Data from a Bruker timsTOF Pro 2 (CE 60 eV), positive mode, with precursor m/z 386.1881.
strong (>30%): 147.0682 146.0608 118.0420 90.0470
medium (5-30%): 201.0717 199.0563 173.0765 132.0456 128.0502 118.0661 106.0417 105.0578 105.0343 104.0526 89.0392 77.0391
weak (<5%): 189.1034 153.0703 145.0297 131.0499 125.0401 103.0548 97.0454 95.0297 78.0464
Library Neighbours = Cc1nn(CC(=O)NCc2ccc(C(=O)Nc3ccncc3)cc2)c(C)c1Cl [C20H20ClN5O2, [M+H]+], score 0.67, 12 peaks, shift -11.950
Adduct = [M+H]+
Candidate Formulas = C12H26F2N7O3P (+1.4 ppm), C21H24FN3O3 (+1.7 ppm), C15H26F3N3O5 (-4.2 ppm); 75 CHNOPSFCl formulas within 10 ppm
Formula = C21H24FN3O3
Fragments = 147.0682 C9H9NO+; 125.0401 C7H6FO+; 105.0578 C7H7N+; 95.0297 C6H4F+; 77.0391 C6H5+
Diagnostic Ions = 77.0391 = phenyl
Groups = amide, tertiary amine, benzene ring, piperazine, aryl fluoride
Smiles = CN1CCN(C(=O)c2ccc(CNC(=O)COc3ccc(F)cc3)cc2)CC1
Name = 2-(4-fluorophenoxy)-N-{[4-(4-methylpiperazine-1-carbonyl)phenyl]methyl}acetamide
